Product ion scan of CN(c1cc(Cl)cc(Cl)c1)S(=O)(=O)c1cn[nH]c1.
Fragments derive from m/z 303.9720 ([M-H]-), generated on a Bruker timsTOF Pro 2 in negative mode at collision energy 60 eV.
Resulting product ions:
66.023	100	C3H2N2-
82.018	83
129.984	68
130.992	2	C3H3N2O2S-
Collision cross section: 160.9
